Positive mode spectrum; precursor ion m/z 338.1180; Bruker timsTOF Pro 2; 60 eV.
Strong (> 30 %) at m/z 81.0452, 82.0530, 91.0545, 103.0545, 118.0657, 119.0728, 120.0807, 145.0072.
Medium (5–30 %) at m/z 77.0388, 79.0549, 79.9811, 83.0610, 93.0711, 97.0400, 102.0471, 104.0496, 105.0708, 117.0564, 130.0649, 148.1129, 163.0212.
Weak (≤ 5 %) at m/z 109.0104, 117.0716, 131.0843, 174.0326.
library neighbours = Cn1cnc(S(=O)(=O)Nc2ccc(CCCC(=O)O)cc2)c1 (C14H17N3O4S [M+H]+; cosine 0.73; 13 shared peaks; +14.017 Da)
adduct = [M+H]+
formula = C15H19N3O4S
fragments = 120.0807 C8H10N+, 119.0728 C8H9N+, 103.0545 C8H7+, 82.0530 C4H6N2+, 81.0452 C4H5N2+
smiles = CCN(C(Cc1ccccc1)C(=O)O)S(=O)(=O)c1cnn(C)c1
name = 2-(N-ethyl-1-methyl-1H-pyrazole-4-sulfonamido)-3-phenylpropanoic acid
